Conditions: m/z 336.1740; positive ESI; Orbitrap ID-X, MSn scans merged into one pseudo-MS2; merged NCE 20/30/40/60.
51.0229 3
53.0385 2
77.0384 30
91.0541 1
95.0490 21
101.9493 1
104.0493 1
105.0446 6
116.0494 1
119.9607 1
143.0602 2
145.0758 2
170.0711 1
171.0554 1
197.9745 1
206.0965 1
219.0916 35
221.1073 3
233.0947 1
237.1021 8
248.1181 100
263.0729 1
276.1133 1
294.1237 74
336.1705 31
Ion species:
[M+H]+
What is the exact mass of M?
335.1667
Neutral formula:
C17H25N3O2S
Formula, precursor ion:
C17H26N3O2S+
Which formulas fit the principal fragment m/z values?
105.0446 C6H5N2+, 95.0490 C6H7O+, 77.0384 C6H5+, 51.0229 C4H3+
m/z 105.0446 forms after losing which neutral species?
C11H21NO2S
Structural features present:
amide, tertiary amine, thioether, pyridine
SMILES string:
Cn1cccc(C(=O)N2CCCN(C3CCSCC3)CC2)c1=O
